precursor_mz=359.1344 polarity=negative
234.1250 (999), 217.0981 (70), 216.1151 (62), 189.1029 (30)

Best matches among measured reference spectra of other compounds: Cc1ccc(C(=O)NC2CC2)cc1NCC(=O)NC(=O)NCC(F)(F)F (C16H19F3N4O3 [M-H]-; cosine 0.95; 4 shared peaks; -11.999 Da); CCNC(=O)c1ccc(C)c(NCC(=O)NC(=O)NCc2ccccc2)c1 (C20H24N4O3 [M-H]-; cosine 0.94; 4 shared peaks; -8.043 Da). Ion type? [M-H]-. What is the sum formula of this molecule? C15H19F3N4O3. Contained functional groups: amide, imide, aniline nitrogen, urea, benzene ring, trifluoromethyl. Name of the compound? N-ethyl-4-methyl-3-[(2-oxo-2-{[(2,2,2-trifluoroethyl)carbamoyl]amino}ethyl)amino]benzamide. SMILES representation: CCNC(=O)c1ccc(C)c(NCC(=O)NC(=O)NCC(F)(F)F)c1. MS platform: Bruker timsTOF Pro 2. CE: 20 eV. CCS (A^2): 181.8.
